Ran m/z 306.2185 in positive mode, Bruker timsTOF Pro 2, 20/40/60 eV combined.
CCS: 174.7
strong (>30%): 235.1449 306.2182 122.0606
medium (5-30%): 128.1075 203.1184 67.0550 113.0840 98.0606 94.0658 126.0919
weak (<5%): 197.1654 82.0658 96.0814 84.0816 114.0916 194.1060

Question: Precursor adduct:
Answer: [M+H]+
Question: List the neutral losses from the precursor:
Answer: C4H9N (pyrrolidine) to 235.1449
Question: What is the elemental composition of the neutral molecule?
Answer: C17H27N3O2
Question: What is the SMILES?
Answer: COC1CC(CN2CCCC2)N(Cc2ncc(C3CC3)o2)C1
